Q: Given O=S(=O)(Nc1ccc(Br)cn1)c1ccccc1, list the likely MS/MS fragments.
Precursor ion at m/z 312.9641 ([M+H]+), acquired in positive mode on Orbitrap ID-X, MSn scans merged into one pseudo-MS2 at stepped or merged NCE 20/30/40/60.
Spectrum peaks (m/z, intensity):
51.023; 38 / 53.039; 3 / 66.034; 16 / 77.038; 34 <C6H5+> / 95.049; 33 / 105.045; 13 / 117.941; 2 / 141.000; 30 <C6H5O2S+> / 141.057; 2 / 144.952; 86 / 167.060; 5 / 168.068; 38 / 171.963; 100 <C5H5BrN2+> / 245.979; 4 / 246.987; 58 / 294.954; 4 <C11H8BrN2OS+> / 312.964; 75 <C11H10BrN2O2S+>
